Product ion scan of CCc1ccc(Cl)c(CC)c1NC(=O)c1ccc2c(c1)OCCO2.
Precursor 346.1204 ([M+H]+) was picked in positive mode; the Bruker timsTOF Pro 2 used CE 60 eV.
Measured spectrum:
(77.040 | 75) [C6H5+] (79.019 | 46) [C5H3O+] (79.056 | 119) [C6H7+] (107.014 | 999) [C6H3O2+] (119.075 | 25) [C8H9N+] (135.045 | 746) [C8H7O2+] (163.040 | 983) [C9H7O3+] (177.035 | 40) (192.059 | 27) [C11H11ClN+]
